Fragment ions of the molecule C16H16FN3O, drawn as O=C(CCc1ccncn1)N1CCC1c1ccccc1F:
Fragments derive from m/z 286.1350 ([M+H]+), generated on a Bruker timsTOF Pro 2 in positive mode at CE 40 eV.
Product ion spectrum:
<peaks>
• 135.0566 ... 100
• 133.0454 ... 9
• 115.0549 ... 17
• 109.0453 ... 7
• 107.0611 ... 90
• 80.0504 ... 3
</peaks>
